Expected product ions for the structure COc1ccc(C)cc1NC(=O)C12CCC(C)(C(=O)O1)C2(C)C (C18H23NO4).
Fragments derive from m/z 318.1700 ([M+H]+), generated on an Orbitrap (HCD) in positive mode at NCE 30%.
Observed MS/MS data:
m/z	intensità
97.1008	6.6
107.0853	5.4
109.1008	100.0
135.0798	5.1
136.0753	7.1
138.0910	24.3
153.0904	14.8
155.1061	6.6
164.0703	16.8
222.0696	6.0
300.1594	6.7
